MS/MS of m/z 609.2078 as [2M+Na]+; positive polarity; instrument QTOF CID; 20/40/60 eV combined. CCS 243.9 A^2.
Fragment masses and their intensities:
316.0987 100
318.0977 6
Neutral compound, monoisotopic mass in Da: 293.1086. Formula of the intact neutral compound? C15H19NO3S. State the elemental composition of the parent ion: C30H38N2NaO6S2+. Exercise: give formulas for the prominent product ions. 316.0987 C15H19NNaO3S+.
